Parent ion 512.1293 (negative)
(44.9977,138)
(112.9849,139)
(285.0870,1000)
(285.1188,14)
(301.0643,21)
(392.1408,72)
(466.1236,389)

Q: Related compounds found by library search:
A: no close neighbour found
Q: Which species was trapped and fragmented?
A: [M+HCOO]-
Q: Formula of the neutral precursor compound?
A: C24H22FN3O4S
Q: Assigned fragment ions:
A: 466.1236 C24H21FN3O4S-
Q: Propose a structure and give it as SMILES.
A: O=C(CSc1nc2c(oc3ccccc32)c(=O)n1CC1CCCO1)NCc1ccc(F)cc1
Q: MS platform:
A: Orbitrap ID-X
Q: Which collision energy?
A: 15% (normalized)
